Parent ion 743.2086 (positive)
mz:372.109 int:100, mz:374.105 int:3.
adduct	[2M+H]+
formula	C17H17ClF3N3O
rdbe	9
instrument	Bruker timsTOF Pro 2
collision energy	20 eV
ccs	242.9
